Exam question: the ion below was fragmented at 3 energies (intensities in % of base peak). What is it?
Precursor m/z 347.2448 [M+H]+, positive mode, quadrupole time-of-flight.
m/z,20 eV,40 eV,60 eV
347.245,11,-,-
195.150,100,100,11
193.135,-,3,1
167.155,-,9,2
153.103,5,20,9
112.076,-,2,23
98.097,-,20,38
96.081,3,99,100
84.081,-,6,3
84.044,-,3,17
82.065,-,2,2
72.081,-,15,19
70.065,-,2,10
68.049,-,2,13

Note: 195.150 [C11H19N2O+] is the top peak at low CE, replaced by 96.081 [C6H10N+] once the energy is high.
Q: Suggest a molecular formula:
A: C19H30N4O2
Q: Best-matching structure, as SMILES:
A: CC(C)N1CCC(N2CCC(Oc3ccnc(CN(C)C)c3)C2)C1=O
